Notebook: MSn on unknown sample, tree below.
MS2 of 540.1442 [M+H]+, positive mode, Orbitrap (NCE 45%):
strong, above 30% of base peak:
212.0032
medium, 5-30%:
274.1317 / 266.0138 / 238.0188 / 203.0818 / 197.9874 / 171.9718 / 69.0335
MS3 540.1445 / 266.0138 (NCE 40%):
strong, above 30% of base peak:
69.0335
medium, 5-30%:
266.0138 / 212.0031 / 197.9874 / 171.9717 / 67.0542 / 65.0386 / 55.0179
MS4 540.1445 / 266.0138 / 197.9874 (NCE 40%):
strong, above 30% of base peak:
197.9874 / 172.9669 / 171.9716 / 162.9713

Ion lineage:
C28H28Cl2N3O4+, minus C15H18N2O3 gives C13H10Cl2NO+, minus C4H4O gives C9H6Cl2N+
Q: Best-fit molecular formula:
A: C28H27Cl2N3O4
Q: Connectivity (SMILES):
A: Cn1cc(C(=O)O)c2ccc(N3CCC(OCc4c(-c5c(Cl)cccc5Cl)noc4C4CC4)CC3)cc21
